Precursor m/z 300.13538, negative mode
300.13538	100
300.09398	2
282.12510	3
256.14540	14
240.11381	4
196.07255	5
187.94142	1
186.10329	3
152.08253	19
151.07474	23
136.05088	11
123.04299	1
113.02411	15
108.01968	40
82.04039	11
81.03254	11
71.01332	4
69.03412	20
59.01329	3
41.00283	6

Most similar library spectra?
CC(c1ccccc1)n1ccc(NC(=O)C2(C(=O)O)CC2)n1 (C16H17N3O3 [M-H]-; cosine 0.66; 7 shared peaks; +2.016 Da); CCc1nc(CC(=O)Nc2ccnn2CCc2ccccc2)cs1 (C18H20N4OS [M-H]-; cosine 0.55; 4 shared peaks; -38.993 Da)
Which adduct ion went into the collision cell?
[M-H]-
Candidate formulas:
C16H19N3O3 (0.0 ppm), C14H21F2N3S (+0.8 ppm), C8H21ClFN7O2 (-0.9 ppm), C11H22F3N3OS (-3.0 ppm); 14 CHNOPSFCl formulas within 5 ppm
Molecular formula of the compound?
C16H19N3O3
Annotate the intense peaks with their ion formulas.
152.08253 C7H10N3O-, 151.07474 C7H9N3O-, 113.02411 C5H5O3-, 108.01968 C4H2N3O-, 69.03412 C4H5O-
DBE:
9
2D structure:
c1cccc(Cn2ccc(NC(=O)CCCC(=O)O)n2)c1C
MS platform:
Orbitrap ID-X
Which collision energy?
stepped or merged NCE 20/30/60
